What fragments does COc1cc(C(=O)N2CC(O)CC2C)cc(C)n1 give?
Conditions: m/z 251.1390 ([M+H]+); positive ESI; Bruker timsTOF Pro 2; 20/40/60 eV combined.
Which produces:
big peaks (above 30% of base peak): 251.1396 [C13H19N2O3+]
mid-size peaks (5-30%): 90.0341 [C6H4N+] 123.0683 [C7H9NO+] 152.0711 [C8H10NO2+] 209.0922 [C10H13N2O3+]
small peaks (below 5%): 80.0495 [C5H6N+] 92.0495 [C6H6N+] 108.0451 [C6H6NO+] 109.0523 [C6H7NO+] 150.0554 [C8H8NO2+]
Collision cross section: 160.8
